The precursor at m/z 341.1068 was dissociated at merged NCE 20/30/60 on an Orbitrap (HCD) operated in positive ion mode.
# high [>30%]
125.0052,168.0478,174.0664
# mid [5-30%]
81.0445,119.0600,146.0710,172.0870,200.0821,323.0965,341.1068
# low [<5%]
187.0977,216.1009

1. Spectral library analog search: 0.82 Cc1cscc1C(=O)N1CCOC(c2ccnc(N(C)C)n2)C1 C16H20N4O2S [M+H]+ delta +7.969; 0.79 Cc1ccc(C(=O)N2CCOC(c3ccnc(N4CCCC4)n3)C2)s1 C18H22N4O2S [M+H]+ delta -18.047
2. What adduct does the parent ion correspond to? [M+H]+
3. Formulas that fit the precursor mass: C11H15F3N4O5 (+0.2 ppm), C15H10F2N8 (-0.4 ppm), C17H16N4O2S (+0.4 ppm); 45 CHNOPSFCl formulas within 5 ppm
4. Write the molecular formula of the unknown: C17H16N4O2S
5. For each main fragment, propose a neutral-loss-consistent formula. 200.0821 C11H10N3O+; 174.0664 C9H8N3O+; 168.0478 C8H10NOS+; 146.0710 C8H8N3+; 125.0052 C6H5OS+
6. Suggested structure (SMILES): Cc1csc(C(=O)NCCn2ccn3nc(-c4ccco4)cc23)c1
